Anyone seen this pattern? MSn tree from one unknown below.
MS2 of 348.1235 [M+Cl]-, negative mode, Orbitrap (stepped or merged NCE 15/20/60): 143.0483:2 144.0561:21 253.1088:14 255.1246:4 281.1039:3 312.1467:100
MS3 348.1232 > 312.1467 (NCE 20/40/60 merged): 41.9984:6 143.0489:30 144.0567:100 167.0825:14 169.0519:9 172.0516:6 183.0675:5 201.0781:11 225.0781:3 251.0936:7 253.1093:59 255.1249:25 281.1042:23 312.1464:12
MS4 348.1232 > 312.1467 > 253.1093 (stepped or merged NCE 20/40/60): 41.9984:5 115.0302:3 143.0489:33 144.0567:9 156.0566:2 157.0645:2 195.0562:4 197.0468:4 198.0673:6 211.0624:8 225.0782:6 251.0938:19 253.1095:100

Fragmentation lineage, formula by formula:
C16H19ClN5O2- -(ClH)-> C16H18N5O2- -(C2H5NO)-> C14H13N4O-
What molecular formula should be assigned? C16H19N5O2
SMILES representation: c1(C(=O)N2CCCCC2C(=O)NC)cccc(-c2ncn[nH]2)c1
